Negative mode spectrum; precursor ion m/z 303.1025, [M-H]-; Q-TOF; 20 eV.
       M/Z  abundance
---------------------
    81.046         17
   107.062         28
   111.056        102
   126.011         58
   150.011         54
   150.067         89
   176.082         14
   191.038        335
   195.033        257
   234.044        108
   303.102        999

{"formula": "C15H17ClN4O", "smiles": "c1c(C)n[nH]c1C(=O)N1CCN(c2cccc(Cl)c2)CC1", "name": "1-(3-chlorophenyl)-4-(3-methyl-1H-pyrazole-5-carbonyl)piperazine"}
